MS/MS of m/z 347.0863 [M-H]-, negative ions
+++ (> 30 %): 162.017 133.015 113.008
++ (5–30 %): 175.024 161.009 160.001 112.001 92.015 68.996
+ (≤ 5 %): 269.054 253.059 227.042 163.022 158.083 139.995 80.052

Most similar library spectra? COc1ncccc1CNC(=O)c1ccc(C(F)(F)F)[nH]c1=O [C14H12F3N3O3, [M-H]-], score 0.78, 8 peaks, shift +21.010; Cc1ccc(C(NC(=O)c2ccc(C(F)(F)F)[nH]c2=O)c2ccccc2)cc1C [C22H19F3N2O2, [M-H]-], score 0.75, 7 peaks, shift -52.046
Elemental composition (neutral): C14H15F3N2O5
Interpreted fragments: 162.017 C6H3F3NO-; 161.009 C6H2F3NO-; 113.008 C5HF2N-
Anyone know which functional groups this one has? carboxylic acid; amide; methoxy; pyridine; pyrrolidine; trifluoromethyl
Compound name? 2-(methoxymethyl)-1-[2-oxo-6-(trifluoromethyl)-1,2-dihydropyridine-3-carbonyl]pyrrolidine-2-carboxylic acid
SMILES: COCC1(C(=O)O)CCCN1C(=O)c1ccc(C(F)(F)F)[nH]c1=O
Which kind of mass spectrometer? Bruker timsTOF Pro 2
CE: 60 eV
Collision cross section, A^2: 170.3
